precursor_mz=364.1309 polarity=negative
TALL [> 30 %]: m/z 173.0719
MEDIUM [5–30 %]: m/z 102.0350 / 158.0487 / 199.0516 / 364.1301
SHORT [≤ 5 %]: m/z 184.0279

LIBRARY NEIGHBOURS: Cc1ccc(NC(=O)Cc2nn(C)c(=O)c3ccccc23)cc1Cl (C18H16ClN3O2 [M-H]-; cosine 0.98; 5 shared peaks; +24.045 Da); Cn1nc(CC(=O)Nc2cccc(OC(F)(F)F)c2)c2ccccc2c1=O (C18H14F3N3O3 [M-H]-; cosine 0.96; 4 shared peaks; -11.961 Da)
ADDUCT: [M-H]-
CANDIDATE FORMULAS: C20H19N3O4 (+1.7 ppm), C21H15N7 (-2.0 ppm), C9H22ClF2N7O4 (-2.2 ppm), C11H26Cl2FN5O3 (-4.1 ppm), C14H20N7O3P (+4.5 ppm); 86 CHNOPSFCl formulas within 10 ppm
FORMULA: C20H19N3O4
FRAGMENTS: 199.0516 C11H7N2O2-; 173.0719 C10H9N2O-; 158.0487 C9H6N2O-; 102.0350 C7H4N-
SMILES: Cn1nc(CC(=O)Nc2ccc3c(c2)OCCCO3)c2ccccc2c1=O
INSTRUMENT: Bruker timsTOF Pro 2
COLLISION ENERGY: 20/40/60 eV combined
CCS: 194.3
